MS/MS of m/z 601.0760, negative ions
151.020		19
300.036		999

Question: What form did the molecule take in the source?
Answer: [2M-H]-
Question: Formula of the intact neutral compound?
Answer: C12H12FNO5S
Question: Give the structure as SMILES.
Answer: CC(C(=O)O)N(C)S(=O)(=O)c1cc2cc(F)ccc2o1
Question: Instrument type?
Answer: Bruker timsTOF Pro 2
Question: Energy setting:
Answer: 20 eV
Question: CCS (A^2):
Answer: 218.6
